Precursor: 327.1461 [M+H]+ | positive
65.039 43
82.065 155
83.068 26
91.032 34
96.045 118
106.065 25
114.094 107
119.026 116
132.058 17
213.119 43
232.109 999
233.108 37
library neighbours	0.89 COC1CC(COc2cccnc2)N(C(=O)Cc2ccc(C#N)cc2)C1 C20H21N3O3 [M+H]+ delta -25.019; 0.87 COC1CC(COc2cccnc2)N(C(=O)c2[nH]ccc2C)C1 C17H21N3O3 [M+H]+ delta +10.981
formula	C17H18N4O3
smiles	C1(COc2cccnc2)CC(OC)CN1C(=O)c1cc(C#N)c[nH]1
name	5-[(2S,4R)-4-methoxy-2-[(pyridin-3-yloxy)methyl]pyrrolidine-1-carbonyl]-1H-pyrrole-3-carbonitrile
instrument	Bruker timsTOF Pro 2
collision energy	20/40/60 eV combined
ccs	250.9
